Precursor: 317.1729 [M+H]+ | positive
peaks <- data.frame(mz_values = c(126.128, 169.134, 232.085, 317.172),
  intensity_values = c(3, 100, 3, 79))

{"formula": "C15H20N6O2", "neutral_losses": "C5H11N (piperidine) to 232.085", "smiles": "CC(CN1CCCCC1)NC(=O)c1nc(-c2cnccn2)no1", "instrument": "Bruker timsTOF Pro 2", "collision_energy": "20 eV"}
